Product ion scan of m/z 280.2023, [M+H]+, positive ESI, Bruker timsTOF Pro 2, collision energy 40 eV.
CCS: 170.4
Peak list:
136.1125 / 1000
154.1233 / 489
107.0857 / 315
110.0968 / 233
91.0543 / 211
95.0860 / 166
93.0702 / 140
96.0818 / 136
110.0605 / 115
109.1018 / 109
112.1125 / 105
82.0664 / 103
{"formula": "C15H25N3O2", "groups": "amide, secondary amine, piperidine", "smiles": "CCc1noc(C)c1NC(=O)CC(C)C1CCNCC1"}
